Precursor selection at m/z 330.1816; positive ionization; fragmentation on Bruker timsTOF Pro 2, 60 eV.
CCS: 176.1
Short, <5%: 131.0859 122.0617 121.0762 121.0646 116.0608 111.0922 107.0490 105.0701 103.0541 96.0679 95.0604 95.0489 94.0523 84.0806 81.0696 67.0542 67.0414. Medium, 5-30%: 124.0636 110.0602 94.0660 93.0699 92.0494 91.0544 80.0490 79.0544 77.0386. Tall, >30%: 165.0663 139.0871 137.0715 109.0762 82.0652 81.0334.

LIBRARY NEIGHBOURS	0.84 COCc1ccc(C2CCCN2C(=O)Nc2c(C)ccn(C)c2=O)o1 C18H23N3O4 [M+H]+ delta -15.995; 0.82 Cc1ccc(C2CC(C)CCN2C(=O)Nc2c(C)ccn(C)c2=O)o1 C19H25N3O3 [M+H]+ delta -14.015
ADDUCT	[M+H]+
NEUTRAL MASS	329.1739
CANDIDATE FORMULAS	C18H23N3O3 (+1.2 ppm), C15H30ClF2NS (-3.7 ppm), C13H24ClN7O (+3.8 ppm); 36 CHNOPSFCl formulas within 10 ppm
FORMULA	C18H23N3O3
FRAGMENTS	165.0663 C8H9N2O2+; 139.0871 C7H11N2O+; 137.0715 C7H9N2O+; 109.0762 C6H9N2+; 81.0334 C5H5O+
SMILES	Cc1ccn(C)c(=O)c1NC(=O)N1CCC(C)CC1c1ccco1
